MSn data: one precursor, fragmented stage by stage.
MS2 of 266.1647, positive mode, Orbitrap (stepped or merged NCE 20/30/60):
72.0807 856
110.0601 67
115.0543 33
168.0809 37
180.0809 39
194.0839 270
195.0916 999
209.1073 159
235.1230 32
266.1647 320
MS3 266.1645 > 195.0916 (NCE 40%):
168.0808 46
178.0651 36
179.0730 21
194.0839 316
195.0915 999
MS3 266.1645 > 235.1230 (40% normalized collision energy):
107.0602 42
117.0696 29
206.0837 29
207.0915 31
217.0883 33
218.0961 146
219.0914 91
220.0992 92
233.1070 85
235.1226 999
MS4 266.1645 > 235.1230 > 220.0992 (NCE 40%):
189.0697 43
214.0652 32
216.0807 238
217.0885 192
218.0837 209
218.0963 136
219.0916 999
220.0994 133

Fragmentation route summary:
C17H20N3+ -(C4H9N)-> C13H11N2+
C17H20N3+ -(CH5N)-> C16H15N2+ -(CH3)-> C15H12N2+
Question: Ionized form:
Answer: [M+H]+
Question: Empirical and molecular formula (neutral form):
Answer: C17H19N3
Question: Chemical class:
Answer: Organoheterocyclic compounds / Piperazinoazepines
Question: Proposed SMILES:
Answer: CN1CCN2c3ncccc3Cc3ccccc3C2C1
Question: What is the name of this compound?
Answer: mirtazapine
